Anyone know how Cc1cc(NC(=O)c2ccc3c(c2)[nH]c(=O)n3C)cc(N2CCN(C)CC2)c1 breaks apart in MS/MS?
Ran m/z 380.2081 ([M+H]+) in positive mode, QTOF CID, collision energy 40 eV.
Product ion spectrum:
# mass | Relative intensity %
175.051 | 100
206.166 | 40
380.208 | 12
149.108 | 11
207.160 | 11
147.056 | 9
323.151 | 7
149.072 | 7
150.092 | 3
363.170 | 2
204.150 | 2
189.138 | 2
Ion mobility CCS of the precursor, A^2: 201.7
